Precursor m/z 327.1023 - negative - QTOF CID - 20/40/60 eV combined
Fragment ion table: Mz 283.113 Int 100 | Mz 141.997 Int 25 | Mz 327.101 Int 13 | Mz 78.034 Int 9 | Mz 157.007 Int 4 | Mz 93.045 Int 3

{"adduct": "[M-H]-", "formula": "C14H20N2O5S", "smiles": "CCC(NS(=O)(=O)c1ccc(C(=O)O)nc1)C1CCCCO1"}
